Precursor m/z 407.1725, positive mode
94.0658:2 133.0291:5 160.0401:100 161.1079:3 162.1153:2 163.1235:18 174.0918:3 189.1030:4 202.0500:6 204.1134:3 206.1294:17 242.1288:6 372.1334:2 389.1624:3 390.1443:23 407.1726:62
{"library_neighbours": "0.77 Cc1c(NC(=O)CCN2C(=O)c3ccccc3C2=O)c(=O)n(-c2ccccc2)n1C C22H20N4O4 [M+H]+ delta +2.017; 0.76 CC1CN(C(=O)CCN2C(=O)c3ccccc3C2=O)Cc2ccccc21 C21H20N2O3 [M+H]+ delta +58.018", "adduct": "[M+H]+", "candidate_formulas": "C20H27FN4S2 (-2.2 ppm), C22H22N4O4 (+2.8 ppm), C18H27FO9 (+3.2 ppm); 147 CHNOPSFCl formulas within 10 ppm", "formula": "C22H22N4O4", "rdbe": "14", "smiles": "NC(=O)c1ccc(N2CCCC2)c(NC(=O)CCN2C(=O)c3ccccc3C2=O)c1", "instrument": "Bruker timsTOF Pro 2", "collision_energy": "stepped 20/40/60 eV", "ccs": "197.3"}
